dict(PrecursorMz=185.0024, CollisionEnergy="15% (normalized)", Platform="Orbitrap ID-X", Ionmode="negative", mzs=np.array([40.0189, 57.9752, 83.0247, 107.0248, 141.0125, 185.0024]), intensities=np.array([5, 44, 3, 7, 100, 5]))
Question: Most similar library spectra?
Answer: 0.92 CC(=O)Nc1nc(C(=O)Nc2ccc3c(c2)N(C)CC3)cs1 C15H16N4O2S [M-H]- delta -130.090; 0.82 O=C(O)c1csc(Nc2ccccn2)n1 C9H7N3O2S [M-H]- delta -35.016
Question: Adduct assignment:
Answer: [M-H]-
Question: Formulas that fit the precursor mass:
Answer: C5H8ClFO4 (+0.9 ppm), C6H6N2O3S (-1.3 ppm), C4H8FO5P (+1.8 ppm); 5 CHNOPSFCl formulas within 5 ppm
Question: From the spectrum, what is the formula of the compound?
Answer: C6H6N2O3S
Question: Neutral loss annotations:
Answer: CO2 (carbon dioxide) to 141.0125
Question: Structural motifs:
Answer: carboxylic acid; amide; thiazole
Question: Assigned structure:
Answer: CC(=O)Nc1nc(C(=O)O)cs1
